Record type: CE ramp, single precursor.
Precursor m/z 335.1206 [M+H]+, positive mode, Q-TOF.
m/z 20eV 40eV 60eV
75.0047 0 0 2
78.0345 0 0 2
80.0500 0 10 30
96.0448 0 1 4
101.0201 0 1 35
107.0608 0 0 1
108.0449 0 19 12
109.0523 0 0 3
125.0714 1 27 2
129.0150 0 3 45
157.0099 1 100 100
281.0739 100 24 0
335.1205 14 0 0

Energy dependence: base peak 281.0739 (C13H11F2N2O3+) at low CE -> 157.0099 (C7H3F2O2+) at high CE.
Assign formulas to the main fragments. 281.0739 C13H11F2N2O3+, 157.0099 C7H3F2O2+, 129.0150 C6H3F2O+, 125.0714 C6H9N2O+, 108.0449 C6H6NO+, 101.0201 C5H3F2+, 80.0500 C5H6N+
What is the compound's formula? C17H16F2N2O3
Write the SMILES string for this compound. O=C(NCc1ccnc(OC2CCC2)c1)c1cc(F)c(O)c(F)c1
